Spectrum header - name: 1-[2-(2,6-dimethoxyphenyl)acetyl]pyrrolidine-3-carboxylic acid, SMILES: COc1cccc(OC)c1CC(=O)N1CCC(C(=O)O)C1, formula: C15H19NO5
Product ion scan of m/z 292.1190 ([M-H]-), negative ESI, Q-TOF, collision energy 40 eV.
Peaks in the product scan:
**STRONG [>30%]** 114.0557 [C5H8NO2-] 121.0292 [C7H5O2-]
**MEDIUM [5-30%]** 136.0525 [C8H8O2-] 147.0329 [C8H5NO2-] 201.0794 [C12H11NO2-]
**WEAK [<5%]** 106.0425 [C7H6O-]
CCS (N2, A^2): 181.6
